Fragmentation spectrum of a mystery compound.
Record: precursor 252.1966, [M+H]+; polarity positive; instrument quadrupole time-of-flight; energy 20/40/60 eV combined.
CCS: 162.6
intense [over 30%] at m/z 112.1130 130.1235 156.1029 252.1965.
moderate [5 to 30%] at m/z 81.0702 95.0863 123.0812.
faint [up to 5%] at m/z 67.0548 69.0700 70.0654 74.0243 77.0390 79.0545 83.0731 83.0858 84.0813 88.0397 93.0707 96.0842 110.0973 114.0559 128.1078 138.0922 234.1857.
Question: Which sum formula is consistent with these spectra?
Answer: C15H25NO2
Question: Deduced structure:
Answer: CC(O)C1CCN(C(=O)CC2=CCCCC2)CC1
